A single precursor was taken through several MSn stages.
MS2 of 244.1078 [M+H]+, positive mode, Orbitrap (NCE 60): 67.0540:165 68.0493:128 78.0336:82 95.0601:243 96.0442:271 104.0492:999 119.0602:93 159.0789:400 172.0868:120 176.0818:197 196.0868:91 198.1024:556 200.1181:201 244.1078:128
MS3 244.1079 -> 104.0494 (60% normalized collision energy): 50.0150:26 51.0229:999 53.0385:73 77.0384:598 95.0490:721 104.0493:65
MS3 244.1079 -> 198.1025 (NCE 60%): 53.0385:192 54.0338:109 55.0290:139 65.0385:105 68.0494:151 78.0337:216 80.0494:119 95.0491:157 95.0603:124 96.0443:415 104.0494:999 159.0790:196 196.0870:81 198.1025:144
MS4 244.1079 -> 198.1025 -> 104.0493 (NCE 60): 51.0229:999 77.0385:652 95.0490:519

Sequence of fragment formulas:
C13H14N3O2+ -(CH2O2)-> C12H12N3+
{"formula": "C13H13N3O2", "smiles": "O=C(O)C1CCc2nnc(-c3ccccc3)n2C1"}
